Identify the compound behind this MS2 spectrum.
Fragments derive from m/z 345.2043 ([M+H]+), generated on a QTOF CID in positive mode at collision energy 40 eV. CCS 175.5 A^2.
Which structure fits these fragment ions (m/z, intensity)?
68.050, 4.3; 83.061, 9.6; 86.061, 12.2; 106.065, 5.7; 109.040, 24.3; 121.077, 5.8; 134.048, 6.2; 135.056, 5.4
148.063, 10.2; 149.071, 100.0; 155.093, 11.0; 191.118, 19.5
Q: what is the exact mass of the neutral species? 344.1961
Composition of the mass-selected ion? C17H25N6O2+
For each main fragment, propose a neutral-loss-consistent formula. 191.118 C11H15N2O+, 155.093 C6H11N4O+, 149.071 C8H9N2O+, 109.040 C5H5N2O+, 86.061 C4H8NO+
Assignment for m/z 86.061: C4H8NO+
Identify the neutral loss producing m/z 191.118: C6H10N4O
What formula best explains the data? C17H24N6O2
Compute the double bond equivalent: 9
Functional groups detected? alcohol; aniline nitrogen; urea; benzene ring; pyrrolidine
Which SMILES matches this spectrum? CC(C)N(C)c1cccc(NC(=O)N2CC(O)C(n3ccnn3)C2)c1
